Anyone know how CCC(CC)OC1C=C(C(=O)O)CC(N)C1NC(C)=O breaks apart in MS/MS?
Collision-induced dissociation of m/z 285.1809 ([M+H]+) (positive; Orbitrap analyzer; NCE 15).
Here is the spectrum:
197.0920,100 "C9H13N2O3+"|138.0549,63 "C7H8NO2+"|180.0655,58 "C9H10NO3+"|215.1026,34 "C9H15N2O4+"|198.0760,27 "C9H12NO4+"|285.1808,11 "C14H25N2O4+"|268.1541,9 "C14H22NO4+"|94.0651,6 "C6H8N+"|179.0816,6 "C9H11N2O2+"|120.0443,6 "C7H6NO+"|137.0709,5 "C7H9N2O+"|162.0549,3 "C9H8NO2+"|60.0443,3 "C2H6NO+"
